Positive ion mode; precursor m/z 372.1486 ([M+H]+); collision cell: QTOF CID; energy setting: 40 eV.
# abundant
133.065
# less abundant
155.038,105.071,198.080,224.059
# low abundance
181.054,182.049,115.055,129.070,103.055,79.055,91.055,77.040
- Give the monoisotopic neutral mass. 371.1401
- Give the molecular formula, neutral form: C20H22ClN3O2
- SMILES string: O=C(CC1OCCc2ccccc21)N1CCN(c2ccc(Cl)cn2)CC1
